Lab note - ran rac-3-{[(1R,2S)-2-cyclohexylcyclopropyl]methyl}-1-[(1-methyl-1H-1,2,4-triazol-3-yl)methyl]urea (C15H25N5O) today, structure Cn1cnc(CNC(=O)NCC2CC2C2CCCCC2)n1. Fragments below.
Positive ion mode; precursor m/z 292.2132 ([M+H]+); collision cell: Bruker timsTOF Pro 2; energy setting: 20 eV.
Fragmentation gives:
abundant, over 30%: m/z 113.083
less abundant, 5 to 30%: m/z 96.056 139.062
low abundance, up to 5%: m/z 95.086 292.214
